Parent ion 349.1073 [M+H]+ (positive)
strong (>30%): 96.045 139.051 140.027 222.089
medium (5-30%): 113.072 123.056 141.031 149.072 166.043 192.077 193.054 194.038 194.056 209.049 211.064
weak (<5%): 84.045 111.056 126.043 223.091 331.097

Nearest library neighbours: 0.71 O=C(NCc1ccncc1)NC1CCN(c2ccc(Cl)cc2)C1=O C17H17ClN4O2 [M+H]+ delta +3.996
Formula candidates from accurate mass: C16H17ClN4O3 (+3.2 ppm), C13H20F4O4S (-5.2 ppm), C17H17F5S (+8.4 ppm), C10H16N6O8 (-8.4 ppm); 110 CHNOPSFCl formulas within 10 ppm
Provide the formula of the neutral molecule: C16H17ClN4O3
Suggested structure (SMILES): Cc1cc(CNC(=O)NC2CCN(c3cccc(Cl)c3)C2=O)no1
Which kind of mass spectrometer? Bruker timsTOF Pro 2
Energy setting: 40 eV
Collision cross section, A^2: 178.4
